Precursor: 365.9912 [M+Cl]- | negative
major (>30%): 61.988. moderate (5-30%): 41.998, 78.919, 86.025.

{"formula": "C13H15BrFNO3", "diagnostic_ions": "78.919 = bromide; 41.998 = cyanate", "smiles": "c1(F)ccc(C(C)(O)C(=O)NC2CC(O)C2)cc1Br", "instrument": "Orbitrap ID-X", "collision_energy": "NCE 60"}
